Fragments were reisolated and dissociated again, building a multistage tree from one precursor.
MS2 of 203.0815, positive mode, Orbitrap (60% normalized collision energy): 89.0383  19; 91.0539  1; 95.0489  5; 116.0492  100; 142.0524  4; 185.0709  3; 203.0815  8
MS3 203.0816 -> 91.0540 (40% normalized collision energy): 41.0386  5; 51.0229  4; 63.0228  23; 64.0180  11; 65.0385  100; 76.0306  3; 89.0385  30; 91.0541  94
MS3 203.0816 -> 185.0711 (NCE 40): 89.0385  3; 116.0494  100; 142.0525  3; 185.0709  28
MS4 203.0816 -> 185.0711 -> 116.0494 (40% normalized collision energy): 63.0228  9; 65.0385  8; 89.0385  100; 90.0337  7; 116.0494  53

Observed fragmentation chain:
C11H11N2O2+ -(H2O)-> C11H9N2O+
Question: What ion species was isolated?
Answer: [M+H]+
Question: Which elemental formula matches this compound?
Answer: C11H10N2O2
Question: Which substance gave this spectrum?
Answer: 1-Methyl-5-phenyl-1H-pyrazole-3-carboxylic acid
Question: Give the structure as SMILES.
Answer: Cn1nc(C(=O)O)cc1-c1ccccc1
